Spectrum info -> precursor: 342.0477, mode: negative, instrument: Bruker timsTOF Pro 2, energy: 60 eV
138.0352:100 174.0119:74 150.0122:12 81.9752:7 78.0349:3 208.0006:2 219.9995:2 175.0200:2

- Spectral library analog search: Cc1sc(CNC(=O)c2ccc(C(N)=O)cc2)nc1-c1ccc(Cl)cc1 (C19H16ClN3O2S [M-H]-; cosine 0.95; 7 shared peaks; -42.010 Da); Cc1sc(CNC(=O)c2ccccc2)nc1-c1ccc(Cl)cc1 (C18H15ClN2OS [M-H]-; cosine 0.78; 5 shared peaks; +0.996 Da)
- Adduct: [M-H]-
- Neutral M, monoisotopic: 343.0546
- Formula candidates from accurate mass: C17H14ClN3OS (+1.1 ppm), C8H15F5N3O2PS (+2.0 ppm), C9H18ClN5O3S2 (+3.0 ppm), C11H10FN5O7 (-4.2 ppm); 100 CHNOPSFCl formulas within 10 ppm
- Based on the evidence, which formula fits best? C17H14ClN3OS
- Major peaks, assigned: 78.0349 C5H4N-
- Predicted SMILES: Cc1sc(CNC(=O)c2ccncc2)nc1-c1ccc(Cl)cc1
